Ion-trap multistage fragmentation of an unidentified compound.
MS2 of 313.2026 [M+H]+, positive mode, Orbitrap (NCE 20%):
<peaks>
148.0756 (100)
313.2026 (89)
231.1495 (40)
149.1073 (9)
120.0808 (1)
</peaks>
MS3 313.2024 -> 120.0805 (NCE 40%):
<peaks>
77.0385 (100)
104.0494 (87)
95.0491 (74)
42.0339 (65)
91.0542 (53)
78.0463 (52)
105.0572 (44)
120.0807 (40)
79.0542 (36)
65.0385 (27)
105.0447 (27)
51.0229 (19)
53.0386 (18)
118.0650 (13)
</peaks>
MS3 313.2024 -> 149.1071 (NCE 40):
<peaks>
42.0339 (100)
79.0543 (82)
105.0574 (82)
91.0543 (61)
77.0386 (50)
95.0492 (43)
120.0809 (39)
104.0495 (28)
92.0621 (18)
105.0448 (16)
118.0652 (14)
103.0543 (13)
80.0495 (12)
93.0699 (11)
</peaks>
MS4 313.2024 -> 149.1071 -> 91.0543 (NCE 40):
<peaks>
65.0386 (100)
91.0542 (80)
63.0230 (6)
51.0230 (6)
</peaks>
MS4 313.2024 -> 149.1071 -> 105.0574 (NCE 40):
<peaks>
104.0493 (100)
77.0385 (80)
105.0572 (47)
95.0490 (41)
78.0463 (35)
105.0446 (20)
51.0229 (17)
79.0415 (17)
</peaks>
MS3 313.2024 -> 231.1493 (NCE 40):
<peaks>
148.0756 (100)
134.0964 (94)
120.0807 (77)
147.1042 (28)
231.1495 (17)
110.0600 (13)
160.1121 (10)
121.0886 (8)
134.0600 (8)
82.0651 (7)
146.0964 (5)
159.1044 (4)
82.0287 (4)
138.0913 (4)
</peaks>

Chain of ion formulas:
C18H25N4O+ -(C10H15N3O)-> C8H10N+
C18H25N4O+ -(C9H12N2O)-> C9H13N2+ -(C2H6N2)-> C7H7+
C18H25N4O+ -(C9H12N2O)-> C9H13N2+ -(C2H6N)-> C7H7N+
C18H25N4O+ -(C4H6N2)-> C14H19N2O+
1. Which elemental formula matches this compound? C18H24N4O
2. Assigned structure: CN(C)c1cccc(C(=O)N2CCCCC2c2ccnn2C)c1
